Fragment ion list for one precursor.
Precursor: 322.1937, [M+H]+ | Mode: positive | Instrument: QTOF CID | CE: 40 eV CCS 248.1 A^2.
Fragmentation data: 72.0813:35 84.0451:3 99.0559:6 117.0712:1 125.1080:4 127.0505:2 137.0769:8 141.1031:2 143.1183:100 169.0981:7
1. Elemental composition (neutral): C17H24FN3O2
2. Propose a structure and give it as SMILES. Cc1cc(F)ccc1CCNC(=O)NC1CCN(C(C)C)C1=O
